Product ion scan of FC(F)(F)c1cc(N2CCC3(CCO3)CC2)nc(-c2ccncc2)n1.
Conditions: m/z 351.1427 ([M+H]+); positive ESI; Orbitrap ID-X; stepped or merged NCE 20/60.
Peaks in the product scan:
Mz 351.1425 Int 100, Mz 323.1114 Int 31, Mz 321.1322 Int 71, Mz 254.0762 Int 3, Mz 253.0697 Int 87, Mz 226.0590 Int 23, Mz 225.0511 Int 4, Mz 179.0862 Int 6, Mz 131.0604 Int 12, Mz 109.0448 Int 5, Mz 105.0449 Int 4, Mz 96.0803 Int 3
